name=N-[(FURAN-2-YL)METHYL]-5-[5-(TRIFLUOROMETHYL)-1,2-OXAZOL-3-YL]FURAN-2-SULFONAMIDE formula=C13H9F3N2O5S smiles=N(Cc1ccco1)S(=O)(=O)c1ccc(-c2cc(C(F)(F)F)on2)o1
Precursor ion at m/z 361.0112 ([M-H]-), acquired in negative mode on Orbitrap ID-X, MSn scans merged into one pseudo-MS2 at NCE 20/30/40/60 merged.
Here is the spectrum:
high | 65.998, 68.996, 136.002
mid | 107.050, 119.025, 189.028, 199.051, 269.054
